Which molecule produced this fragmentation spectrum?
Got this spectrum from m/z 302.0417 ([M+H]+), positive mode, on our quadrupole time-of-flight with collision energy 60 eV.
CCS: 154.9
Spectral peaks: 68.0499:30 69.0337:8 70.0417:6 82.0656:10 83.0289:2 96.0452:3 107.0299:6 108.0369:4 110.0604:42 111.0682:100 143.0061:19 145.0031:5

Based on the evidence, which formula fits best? C13H13ClFNO2S. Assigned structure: Cc1nc(CS(=O)Cc2ccc(F)cc2Cl)oc1C.
